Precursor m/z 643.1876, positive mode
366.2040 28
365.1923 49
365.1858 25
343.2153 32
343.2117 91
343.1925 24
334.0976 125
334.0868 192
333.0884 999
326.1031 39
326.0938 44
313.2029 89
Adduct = [2M+Na]+
Formula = C14H18N2O4S
Smiles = CC1CN(S(=O)(=O)c2ccc3c(c2)CCO3)CC1C(N)=O
Instrument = Bruker timsTOF Pro 2
Collision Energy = 40 eV
Ccs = 252.4
